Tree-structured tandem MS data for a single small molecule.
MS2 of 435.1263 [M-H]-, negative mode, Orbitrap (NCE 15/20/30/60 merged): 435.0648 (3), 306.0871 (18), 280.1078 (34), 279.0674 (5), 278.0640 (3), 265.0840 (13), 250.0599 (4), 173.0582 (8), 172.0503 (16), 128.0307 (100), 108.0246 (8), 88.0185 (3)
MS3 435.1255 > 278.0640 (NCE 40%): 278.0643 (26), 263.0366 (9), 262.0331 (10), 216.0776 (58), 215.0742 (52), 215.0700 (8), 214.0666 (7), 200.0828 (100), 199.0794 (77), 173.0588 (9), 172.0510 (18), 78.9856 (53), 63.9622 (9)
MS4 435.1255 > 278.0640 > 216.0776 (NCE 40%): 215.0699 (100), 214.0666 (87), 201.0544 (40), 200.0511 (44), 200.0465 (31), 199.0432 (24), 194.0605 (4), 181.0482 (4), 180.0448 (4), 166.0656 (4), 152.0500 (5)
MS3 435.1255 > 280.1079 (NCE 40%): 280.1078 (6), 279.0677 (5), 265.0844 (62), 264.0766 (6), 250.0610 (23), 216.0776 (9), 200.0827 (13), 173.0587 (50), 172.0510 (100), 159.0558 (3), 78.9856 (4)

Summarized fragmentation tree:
C23H17F2N4O3- -(C7H3F2NO)-> C16H14N3O2-
1. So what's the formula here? C23H18F2N4O3
2. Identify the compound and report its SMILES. COc1ccc(-n2c(C)nc3ccc(NC(=O)Nc4cc(F)ccc4F)cc3c2=O)cc1
